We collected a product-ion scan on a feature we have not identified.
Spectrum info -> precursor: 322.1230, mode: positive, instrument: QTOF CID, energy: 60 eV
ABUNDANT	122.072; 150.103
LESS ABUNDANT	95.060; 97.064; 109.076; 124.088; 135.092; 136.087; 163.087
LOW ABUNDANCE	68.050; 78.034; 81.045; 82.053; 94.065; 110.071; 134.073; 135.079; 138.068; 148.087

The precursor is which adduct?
[M+H]+
Identify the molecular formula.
C15H19N3O3S
Identify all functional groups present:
methoxy; benzene ring
Give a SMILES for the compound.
COc1cccc(S(=O)(=O)Cc2nnc(C3CCC3)n2C)c1
Give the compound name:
3-cyclobutyl-5-[(3-methoxybenzenesulfonyl)methyl]-4-methyl-4H-1,2,4-triazole
